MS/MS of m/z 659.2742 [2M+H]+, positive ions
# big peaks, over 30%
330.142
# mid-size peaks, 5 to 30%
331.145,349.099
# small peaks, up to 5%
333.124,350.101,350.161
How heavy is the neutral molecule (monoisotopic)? 329.1340. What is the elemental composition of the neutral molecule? C18H17F2N3O. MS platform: Bruker timsTOF Pro 2. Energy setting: 20 eV. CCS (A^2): 247.0.
